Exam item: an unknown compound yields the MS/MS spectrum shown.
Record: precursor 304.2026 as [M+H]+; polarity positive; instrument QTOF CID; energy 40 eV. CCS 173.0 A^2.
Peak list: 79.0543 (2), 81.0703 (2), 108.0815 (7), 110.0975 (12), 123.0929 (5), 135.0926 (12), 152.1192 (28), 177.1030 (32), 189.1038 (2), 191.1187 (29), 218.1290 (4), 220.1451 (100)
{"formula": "C17H25N3O2", "smiles": "CC(C)(C)C(=O)N1CC2CCCC2(c2nnc(C3CC3)o2)C1"}
